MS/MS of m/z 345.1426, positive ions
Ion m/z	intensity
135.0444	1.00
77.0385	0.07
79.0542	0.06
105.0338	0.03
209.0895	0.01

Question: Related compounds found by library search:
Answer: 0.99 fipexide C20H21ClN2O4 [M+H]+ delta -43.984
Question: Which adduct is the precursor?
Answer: [M+H]+
Question: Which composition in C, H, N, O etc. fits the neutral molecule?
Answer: C16H19F3N2O3
Question: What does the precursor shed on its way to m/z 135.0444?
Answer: C8H13F3N2O
Question: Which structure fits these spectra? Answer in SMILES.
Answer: CCN(Cc1cccc2c1OCO2)C1CCN(CC(F)(F)F)C1=O
Question: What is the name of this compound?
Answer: 3-{[(1,3-dioxaindan-4-yl)methyl](ethyl)amino}-1-(2,2,2-trifluoroethyl)pyrrolidin-2-one
Question: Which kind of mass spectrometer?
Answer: Bruker timsTOF Pro 2
Question: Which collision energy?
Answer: 40 eV
Question: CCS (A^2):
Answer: 172.2
